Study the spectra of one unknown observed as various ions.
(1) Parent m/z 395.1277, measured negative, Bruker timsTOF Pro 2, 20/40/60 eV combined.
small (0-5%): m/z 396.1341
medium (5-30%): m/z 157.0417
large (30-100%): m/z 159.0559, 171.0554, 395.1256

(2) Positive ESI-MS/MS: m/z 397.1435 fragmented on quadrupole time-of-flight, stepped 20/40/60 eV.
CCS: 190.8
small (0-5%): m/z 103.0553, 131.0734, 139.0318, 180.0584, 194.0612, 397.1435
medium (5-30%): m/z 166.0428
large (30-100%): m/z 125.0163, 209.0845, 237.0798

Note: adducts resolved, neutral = 396.1350 from 395.1277 as [M-H]-, 396.1362 from 397.1435 as [M+H]+.
Question: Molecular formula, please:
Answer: C21H21ClN4O2
Question: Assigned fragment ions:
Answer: from the [M-H]- precursor, 171.0554 C10H7N2O-; 159.0559 C9H7N2O-
Question: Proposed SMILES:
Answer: C1C(=O)N(Cc2ccc(Cl)cc2)CCN1CCc1nc2ccccc2c(=O)[nH]1
